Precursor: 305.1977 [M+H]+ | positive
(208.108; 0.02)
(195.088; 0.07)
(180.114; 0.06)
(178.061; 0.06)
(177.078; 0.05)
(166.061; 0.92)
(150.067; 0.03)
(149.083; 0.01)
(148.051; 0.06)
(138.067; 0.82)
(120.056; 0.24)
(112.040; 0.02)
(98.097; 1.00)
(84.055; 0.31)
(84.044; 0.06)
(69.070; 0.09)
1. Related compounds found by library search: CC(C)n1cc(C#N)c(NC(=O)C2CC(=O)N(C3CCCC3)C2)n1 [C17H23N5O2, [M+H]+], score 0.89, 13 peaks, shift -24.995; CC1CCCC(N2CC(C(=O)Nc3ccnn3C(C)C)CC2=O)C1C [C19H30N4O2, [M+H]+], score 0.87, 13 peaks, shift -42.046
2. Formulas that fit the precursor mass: C16H24N4O2 (+1.6 ppm), C16H32OS2 (+3.2 ppm), C15H29ClN2O2 (-4.4 ppm), C11H24F4N4O (+5.9 ppm), C13H28N4O2S (-9.4 ppm); 12 CHNOPSFCl formulas within 10 ppm
3. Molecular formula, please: C16H24N4O2
4. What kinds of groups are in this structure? amide, lactam, pyrazole
5. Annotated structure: CC(C)n1nccc1NC(=O)C1CC(=O)N(C2CCCC2)C1
6. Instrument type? Bruker timsTOF Pro 2
7. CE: 40 eV
8. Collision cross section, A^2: 173.5
